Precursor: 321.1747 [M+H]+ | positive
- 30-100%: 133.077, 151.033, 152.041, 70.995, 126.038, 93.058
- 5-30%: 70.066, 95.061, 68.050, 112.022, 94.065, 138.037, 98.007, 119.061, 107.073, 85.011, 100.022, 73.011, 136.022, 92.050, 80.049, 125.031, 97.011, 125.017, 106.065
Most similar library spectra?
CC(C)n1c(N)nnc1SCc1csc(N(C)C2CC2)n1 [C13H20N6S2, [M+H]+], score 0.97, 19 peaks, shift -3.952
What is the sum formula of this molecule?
C16H24N4OS
Molecular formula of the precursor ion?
C16H25N4OS+
Interpreted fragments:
152.041 C7H8N2S+; 151.033 C7H7N2S+; 133.077 C8H9N2+; 93.058 C6H7N+; 70.066 C4H8N+
2D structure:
CN(c1nc(CN2CC(=O)NC3CCCCC32)cs1)C1CC1
Instrument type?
Bruker timsTOF Pro 2
Which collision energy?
60 eV
Collision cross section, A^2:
176.3
